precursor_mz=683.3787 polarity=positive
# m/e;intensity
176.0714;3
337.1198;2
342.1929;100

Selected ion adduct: [2M+H]+. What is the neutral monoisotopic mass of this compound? 341.1852. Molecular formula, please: C18H23N5O2. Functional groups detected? tertiary amine; benzene ring. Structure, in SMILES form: CC(C)c1nnc2n1CCN(CCCn1c(=O)oc3ccccc31)C2. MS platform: Bruker timsTOF Pro 2. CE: 20/40/60 eV combined. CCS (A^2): 251.7.
